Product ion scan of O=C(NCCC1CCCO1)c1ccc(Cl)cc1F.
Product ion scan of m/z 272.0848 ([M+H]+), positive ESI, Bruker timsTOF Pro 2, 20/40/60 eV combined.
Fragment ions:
abundant (30-100%):
156.986
less abundant (5-30%):
81.070, 108.984, 128.991, 174.012, 186.012, 272.086
low abundance (0-5%):
79.055, 254.075
CCS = 156.8
